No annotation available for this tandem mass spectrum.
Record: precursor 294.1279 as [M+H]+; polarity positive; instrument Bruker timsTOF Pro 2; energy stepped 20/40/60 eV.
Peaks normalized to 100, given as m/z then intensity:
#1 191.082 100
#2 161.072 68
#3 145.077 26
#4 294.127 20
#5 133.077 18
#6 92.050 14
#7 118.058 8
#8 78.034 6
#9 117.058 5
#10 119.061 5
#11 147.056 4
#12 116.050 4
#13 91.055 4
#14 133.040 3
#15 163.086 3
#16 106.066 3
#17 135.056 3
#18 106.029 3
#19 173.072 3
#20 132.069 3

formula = C14H19N3O2S
smiles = c1ccc(C(=O)N2CCSCC2)c(N2CCOCC2)n1
name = 4-[3-(thiomorpholine-4-carbonyl)pyridin-2-yl]morpholine
